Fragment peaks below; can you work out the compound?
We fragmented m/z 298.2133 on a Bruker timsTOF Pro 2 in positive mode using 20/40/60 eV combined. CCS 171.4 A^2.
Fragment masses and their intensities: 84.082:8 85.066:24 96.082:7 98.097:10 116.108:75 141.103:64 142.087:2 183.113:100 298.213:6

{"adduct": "[M+H]+", "formula": "C15H27N3O3", "smiles": "COC1CC(N(C)C(=O)NCC2CCCN(C(C)=O)C2)C1"}
